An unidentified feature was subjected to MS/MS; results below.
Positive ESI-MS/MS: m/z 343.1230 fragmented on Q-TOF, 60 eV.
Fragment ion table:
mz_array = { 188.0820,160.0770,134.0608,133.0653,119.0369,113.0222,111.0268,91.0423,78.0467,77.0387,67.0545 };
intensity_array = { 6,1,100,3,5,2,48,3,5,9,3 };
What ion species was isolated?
[M+H]+
What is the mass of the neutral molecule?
342.1150
Major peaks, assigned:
188.0820 C10H10N3O+, 111.0268 C6H7S+, 78.0467 C6H6+, 77.0387 C6H5+
Peak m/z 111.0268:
C6H7S+
Peaks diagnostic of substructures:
77.0387 = phenyl
Best-fit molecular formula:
C17H18N4O2S
Structure, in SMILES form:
COc1ccc(-c2nc(CNC(=O)Cc3ccc(C)s3)n[nH]2)cc1
